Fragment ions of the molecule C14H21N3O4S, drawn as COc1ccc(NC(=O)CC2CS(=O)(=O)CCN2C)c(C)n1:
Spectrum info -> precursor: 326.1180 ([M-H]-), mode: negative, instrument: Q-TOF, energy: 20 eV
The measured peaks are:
mz         Abundance
119.017    168
131.017    166
162.059    999
220.109    36
234.125    79
295.076    22
326.119    316
